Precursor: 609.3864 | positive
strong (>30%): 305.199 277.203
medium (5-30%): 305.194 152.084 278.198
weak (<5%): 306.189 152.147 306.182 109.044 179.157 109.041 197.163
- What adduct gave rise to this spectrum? [2M+H]+
- Formula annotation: C16H24N4O2
- Which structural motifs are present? amide, lactam, piperazine, imidazole
- Inferred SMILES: Cc1nc(C(=O)N2CCNC(=O)C2CC2CCCCC2)c[nH]1
- Instrument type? Bruker timsTOF Pro 2
- CE: 40 eV
- CCS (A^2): 247.7
